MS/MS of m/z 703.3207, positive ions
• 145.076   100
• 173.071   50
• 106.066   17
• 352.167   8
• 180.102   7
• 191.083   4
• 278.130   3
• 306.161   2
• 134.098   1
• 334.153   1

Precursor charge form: [2M+H]+
Predicted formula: C20H21N3O3
Functional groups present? carboxylic acid, amide, benzene ring, pyrazole
Which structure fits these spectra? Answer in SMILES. CC(Cc1ccc(NC(=O)Cc2nn(C)c3ccccc23)cc1)C(=O)O
MS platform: Bruker timsTOF Pro 2
CE: 60 eV
CCS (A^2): 256.1
